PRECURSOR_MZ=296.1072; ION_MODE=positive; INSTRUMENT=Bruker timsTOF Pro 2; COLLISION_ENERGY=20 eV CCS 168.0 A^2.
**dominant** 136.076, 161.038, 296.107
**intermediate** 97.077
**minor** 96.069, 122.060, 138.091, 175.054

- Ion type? [M+H]+
- Which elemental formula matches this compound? C13H17N3O3S
- Predicted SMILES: COc1ccc(N(C)S(=O)(=O)c2c(C)n[nH]c2C)cc1
